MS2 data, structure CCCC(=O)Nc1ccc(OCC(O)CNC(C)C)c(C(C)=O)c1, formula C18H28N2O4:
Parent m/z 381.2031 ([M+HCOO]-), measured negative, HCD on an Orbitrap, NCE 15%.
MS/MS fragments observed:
44.998 ... 19
335.196 ... 100
